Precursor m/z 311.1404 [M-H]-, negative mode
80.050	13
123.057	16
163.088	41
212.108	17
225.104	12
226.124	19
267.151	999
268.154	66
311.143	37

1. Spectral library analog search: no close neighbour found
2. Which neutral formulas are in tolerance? C18H20N2O3 (+0.9 ppm), C13H20F4N2O2 (+5.1 ppm), C13H26F2N2S2 (-9.2 ppm); 37 CHNOPSFCl formulas within 10 ppm
3. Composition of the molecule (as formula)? C18H20N2O3
4. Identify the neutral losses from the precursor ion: CO2 (carbon dioxide) to 267.151
5. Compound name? 1-methyl-5-(2-methyl-4-phenylpyrrolidine-1-carbonyl)-1H-pyrrole-2-carboxylic acid
6. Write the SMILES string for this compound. CC1CC(c2ccccc2)CN1C(=O)c1ccc(C(=O)O)n1C
7. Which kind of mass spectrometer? Bruker timsTOF Pro 2
8. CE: stepped 20/40/60 eV
9. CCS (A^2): 188.9
